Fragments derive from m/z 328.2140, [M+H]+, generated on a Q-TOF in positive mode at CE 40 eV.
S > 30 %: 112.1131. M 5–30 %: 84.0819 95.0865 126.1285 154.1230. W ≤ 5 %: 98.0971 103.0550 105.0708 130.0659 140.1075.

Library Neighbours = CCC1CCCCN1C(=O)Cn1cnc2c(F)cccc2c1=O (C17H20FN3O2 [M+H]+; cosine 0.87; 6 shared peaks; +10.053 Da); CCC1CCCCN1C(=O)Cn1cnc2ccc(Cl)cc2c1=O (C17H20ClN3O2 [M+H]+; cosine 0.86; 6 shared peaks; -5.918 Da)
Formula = C18H25N5O
Fragments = 126.1285 C8H16N+, 112.1131 C7H14N+, 95.0865 C7H11+
Groups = amide; benzene ring; piperidine
Smiles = CCC1CCCCN1C(=O)Cn1nnc(Cc2ccccc2C)n1
